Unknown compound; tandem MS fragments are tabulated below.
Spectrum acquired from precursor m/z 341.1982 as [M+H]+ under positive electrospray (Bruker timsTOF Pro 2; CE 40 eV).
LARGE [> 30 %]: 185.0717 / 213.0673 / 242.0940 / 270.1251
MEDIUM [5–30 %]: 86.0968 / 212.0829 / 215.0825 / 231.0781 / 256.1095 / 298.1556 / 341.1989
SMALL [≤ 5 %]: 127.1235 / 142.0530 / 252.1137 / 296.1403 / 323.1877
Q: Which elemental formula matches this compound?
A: C19H24N4O2
Q: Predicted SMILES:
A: CCN1CCCN(C(=O)c2nn(-c3ccccc3)c(C)cc2=O)CC1
Q: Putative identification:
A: 3-(4-ethyl-1,4-diazepane-1-carbonyl)-6-methyl-1-phenyl-1,4-dihydropyridazin-4-one
